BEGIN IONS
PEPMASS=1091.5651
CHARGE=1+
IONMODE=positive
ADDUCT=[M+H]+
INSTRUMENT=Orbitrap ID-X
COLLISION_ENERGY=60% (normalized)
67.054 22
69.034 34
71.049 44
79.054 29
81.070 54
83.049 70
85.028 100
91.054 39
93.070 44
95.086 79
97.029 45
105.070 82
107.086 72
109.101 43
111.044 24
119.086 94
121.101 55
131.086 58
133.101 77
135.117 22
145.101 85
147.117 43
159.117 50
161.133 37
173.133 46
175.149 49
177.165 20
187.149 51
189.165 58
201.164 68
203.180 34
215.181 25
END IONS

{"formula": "C53H86O23", "smiles": "CC1OC(OC2C(OC(=O)C34CCC(C)(C)CC3C3=CCC5C6(C)CC(O)C(OC7OC(CO)C(O)C(O)C7O)C(C)(CO)C6CCC5(C)C3(C)CC4)OC(CO)C(O)C2O)C(O)C(O)C1OC1OCC(O)C(O)C1O", "main_genus": "Polygala"}
